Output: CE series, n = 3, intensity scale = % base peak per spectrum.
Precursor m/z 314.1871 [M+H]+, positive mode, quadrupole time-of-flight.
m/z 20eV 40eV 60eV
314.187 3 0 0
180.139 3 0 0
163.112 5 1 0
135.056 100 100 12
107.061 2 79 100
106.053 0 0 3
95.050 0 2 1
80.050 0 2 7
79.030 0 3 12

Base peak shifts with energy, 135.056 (C7H7N2O+) first, then 107.061 (C6H7N2+) at the top of the ramp.
{"formula": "C18H23N3O2", "smiles": "Cc1ccc(C2CC(C)CCN2C(=O)CCc2cnccn2)o1", "name": "1-[4-methyl-2-(5-methylfuran-2-yl)piperidin-1-yl]-3-(pyrazin-2-yl)propan-1-one"}
